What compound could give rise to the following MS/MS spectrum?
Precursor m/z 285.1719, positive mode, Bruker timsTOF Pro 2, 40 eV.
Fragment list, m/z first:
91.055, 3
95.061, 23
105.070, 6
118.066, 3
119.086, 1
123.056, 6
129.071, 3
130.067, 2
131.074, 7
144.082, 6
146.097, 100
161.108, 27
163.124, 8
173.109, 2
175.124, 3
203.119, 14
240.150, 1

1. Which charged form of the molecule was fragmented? [M+H]+
2. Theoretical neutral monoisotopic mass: 284.1637
3. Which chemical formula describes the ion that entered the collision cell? C16H21N4O+
4. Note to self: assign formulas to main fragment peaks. 203.119 C12H15N2O+; 163.124 C10H15N2+; 161.108 C10H13N2+; 146.097 C10H12N+; 144.082 C10H10N+; 131.074 C9H9N+; 123.056 C6H7N2O+; 95.061 C5H7N2+
5. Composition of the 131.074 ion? C9H9N+
6. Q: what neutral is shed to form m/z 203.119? C4H6N2
7. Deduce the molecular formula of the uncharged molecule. C16H20N4O
8. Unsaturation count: 9
9. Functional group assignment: amide, pyridine, pyrazole
10. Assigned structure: Cc1cnn(CC(=O)NCc2ccc3c(n2)CCCC3)c1
11. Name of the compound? 2-(4-methyl-1H-pyrazol-1-yl)-N-[(5,6,7,8-tetrahydroquinolin-2-yl)methyl]acetamide
